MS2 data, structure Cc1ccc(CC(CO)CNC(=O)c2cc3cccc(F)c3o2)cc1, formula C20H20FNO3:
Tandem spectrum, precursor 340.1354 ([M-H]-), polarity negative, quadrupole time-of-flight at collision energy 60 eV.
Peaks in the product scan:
ion at 135.0247, 100 C8H4FO-
ion at 183.0126, 6
ion at 115.0181, 5 C8H3O-
Ion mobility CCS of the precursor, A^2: 199.3
